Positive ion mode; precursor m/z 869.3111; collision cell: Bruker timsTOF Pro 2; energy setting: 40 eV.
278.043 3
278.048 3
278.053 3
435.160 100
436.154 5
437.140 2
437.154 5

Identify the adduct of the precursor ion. [2M+H]+. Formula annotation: C21H26N2O6S. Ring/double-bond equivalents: 10. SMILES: CS(=O)(=O)c1ccc(-c2cnc(CCC(=O)N3CCCC(CCC(=O)O)C3)o2)cc1.
